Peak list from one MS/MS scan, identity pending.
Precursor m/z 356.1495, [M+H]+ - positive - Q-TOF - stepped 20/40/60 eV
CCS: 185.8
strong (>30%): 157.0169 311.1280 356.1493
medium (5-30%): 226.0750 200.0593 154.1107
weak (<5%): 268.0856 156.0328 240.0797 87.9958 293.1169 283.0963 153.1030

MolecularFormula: C15H22ClN5O3. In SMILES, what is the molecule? C1(C(N)=O)(N2CCN(C(=O)c3nn(C)c(C)c3Cl)CC2)CCOC1.
